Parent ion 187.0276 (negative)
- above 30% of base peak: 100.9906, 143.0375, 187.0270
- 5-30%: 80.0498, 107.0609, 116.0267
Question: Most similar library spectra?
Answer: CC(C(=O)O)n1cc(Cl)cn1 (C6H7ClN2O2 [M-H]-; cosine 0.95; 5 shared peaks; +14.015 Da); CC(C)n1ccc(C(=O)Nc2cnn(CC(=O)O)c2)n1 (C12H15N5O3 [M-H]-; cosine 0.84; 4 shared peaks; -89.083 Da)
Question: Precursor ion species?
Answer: [M-H]-
Question: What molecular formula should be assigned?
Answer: C7H9ClN2O2
Question: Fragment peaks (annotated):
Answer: 143.0375 C6H8ClN2-; 107.0609 C6H7N2-; 100.9906 C3H2ClN2-
Question: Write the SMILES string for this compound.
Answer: Clc1cnn(C(CC)C(=O)O)c1
Question: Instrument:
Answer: Orbitrap ID-X
Question: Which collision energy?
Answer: 30% (normalized)
